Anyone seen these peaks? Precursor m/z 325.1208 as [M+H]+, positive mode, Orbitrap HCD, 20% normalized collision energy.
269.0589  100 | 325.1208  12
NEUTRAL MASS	324.1144
FORMULA	C15H20N2O4S
NEUTRAL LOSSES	C4H8 (butene) to 269.0589
SMILES	CC1CS(=O)(=O)N(c2ccc(C(=O)NC(C)(C)C)cc2)C1=O
